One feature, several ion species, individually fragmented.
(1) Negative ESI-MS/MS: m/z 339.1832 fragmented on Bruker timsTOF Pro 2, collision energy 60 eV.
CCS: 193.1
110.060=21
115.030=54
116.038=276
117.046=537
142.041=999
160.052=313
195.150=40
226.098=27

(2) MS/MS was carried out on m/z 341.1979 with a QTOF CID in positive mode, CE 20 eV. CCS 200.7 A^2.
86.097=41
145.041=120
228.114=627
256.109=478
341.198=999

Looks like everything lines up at 340.1905 from 339.1832 as [M-H]-; 340.1906 from 341.1979 as [M+H]+ neutral.
Elemental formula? C19H24N4O2. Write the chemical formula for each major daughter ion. from the [M+H]+ precursor, 256.109 C14H14N3O2+, 228.114 C13H14N3O+, 145.041 C8H5N2O+, 86.097 C5H12N+. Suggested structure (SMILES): CC(NC(=O)C1(NC(=O)c2ccc3[nH]ncc3c2)CCCC1)C1CC1.
